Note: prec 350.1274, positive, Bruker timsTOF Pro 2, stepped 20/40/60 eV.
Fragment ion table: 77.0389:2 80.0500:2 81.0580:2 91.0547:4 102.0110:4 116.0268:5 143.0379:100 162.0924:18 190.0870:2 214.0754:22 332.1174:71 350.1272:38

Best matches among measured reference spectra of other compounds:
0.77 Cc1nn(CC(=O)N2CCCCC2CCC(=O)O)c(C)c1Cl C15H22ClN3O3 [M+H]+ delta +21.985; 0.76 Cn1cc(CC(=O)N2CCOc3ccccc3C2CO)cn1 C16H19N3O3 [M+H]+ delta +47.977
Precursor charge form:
[M+H]+
Formula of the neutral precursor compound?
C17H20ClN3O3
Annotated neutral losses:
H2O (water) to 332.1174
Which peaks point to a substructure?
91.0547 = benzyl/tropylium
Sum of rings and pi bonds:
9
Structure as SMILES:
Cc1nn(CC(=O)N2CCOc3ccccc3C2CO)c(C)c1Cl
